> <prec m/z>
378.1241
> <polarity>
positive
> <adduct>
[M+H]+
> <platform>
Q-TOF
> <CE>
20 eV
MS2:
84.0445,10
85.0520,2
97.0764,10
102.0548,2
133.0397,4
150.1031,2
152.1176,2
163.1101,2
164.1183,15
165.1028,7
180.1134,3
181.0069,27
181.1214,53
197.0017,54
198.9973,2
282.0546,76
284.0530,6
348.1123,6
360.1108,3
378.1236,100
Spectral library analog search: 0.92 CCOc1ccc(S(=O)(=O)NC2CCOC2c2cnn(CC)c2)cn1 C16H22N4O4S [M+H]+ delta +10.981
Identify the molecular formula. C16H19N5O4S
Degree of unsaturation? 10
Deduced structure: CCn1cc(C2OCCC2NS(=O)(=O)c2ccc3[nH]c(=O)[nH]c3c2)cn1
